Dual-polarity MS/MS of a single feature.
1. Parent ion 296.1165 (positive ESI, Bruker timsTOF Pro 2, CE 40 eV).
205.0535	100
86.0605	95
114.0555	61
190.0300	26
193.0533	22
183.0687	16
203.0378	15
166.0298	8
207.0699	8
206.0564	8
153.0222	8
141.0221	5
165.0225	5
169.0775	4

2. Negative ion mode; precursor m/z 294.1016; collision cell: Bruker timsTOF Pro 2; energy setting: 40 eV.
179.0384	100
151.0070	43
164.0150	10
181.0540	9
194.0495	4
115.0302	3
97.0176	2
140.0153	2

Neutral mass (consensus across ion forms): 295.1092 from 296.1165 as [M+H]+, 295.1089 from 294.1016 as [M-H]-
FORMULA: C14H18ClN3O2
FRAGMENTS: from the [M+H]+ precursor, 205.0535 C11H10ClN2+, 193.0533 C10H10ClN2+, 183.0687 C9H12ClN2+, 114.0555 C5H8NO2+, 86.0605 C4H8NO+
SMILES: CC(=O)N(C)CC(=O)Nc1cc(Cl)ccc1NC1CC1
